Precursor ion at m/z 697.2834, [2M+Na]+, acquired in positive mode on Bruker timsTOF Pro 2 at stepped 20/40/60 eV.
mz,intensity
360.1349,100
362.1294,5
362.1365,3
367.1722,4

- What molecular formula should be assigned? C16H23N3O3S
